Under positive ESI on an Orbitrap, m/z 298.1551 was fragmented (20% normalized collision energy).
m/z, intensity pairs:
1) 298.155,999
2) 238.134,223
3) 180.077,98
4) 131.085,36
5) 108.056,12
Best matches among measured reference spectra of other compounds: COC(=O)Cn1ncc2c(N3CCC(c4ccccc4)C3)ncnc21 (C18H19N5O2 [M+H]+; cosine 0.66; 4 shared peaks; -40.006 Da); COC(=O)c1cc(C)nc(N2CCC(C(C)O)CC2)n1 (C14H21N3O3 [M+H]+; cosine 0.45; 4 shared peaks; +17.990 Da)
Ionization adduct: [M+H]+
Molecular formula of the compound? C17H19N3O2
Substructures: ester; methoxy; benzene ring; pyrrolidine; pyrimidine
2D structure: c1(C(=O)OC)cc(C)nc(N2CCC(c3ccccc3)C2)n1
